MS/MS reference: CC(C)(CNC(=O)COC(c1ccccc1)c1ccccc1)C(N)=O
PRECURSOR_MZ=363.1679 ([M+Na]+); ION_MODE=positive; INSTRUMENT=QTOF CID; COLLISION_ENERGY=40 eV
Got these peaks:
363.163 18
197.092 8
189.036 7
167.086 100 C13H11+
152.062 6
95.049 5 C6H7O+
91.054 9 C7H7+
